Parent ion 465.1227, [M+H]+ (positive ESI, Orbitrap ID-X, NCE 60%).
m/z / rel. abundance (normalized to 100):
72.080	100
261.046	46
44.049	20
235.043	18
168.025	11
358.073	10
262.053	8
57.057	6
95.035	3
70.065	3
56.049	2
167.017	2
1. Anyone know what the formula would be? C18H18ClF5N6O
2. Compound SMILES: CNCCCOc1cc(F)c(-c2c(Cl)nc3ncnn3c2NC(C)C(F)(F)F)c(F)c1
3. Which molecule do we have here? Cevipabulin
